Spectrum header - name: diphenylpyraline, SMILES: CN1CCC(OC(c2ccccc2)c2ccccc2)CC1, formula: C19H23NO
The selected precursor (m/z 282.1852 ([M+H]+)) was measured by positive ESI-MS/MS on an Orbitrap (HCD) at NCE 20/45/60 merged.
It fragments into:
mz,intensity,formula
44.0496,10,C2H6N+
114.0914,15,C6H12NO+
116.1071,36,C6H14NO+
152.0622,26,
165.0701,25,C13H9+
166.0779,9,C13H10+
167.0858,100,C13H11+
282.1860,60,C19H24NO+
